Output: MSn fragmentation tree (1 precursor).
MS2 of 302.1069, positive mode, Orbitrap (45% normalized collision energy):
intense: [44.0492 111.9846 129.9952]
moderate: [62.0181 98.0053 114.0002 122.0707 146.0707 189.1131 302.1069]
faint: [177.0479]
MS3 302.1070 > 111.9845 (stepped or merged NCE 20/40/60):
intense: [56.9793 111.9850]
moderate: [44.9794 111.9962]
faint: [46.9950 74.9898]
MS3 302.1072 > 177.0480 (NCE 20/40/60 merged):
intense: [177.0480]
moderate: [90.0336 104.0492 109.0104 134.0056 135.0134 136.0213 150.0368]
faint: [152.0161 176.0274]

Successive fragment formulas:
C14H16N5OS+ -(C10H14N4)-> C4H2NOS+
C14H16N5OS+ -(C5H7N3O)-> C9H9N2S+
Adduct	[M+H]+
Formula	C14H15N5OS
Smiles	O=C(c1cscn1)N1CC2CN(c3cnccn3)CC2C1
